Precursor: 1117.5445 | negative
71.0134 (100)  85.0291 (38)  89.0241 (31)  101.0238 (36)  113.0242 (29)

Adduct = [M-H]-
Formula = C54H86O24
Class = Lipids and lipid-like molecules > Prenol lipids > Terpene glycosides
Np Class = Terpenoids; Triterpenoids
Smiles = C1(O)C(CO)OC(OC2C(C(=O)O)OC(OC3CCC4(C)C(CCC5(C)C4CC=C4C6CC(C)(C)CCC6(C(=O)OC6OC(CO)C(O)C(O)C6O)CCC45C)C3(C)C)C(OC3OC(CO)C(O)C(O)C3O)C2O)C(O)C1O
Reported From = Polyscias fruticosa
Instrument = Orbitrap ID-X
Collision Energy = NCE 60
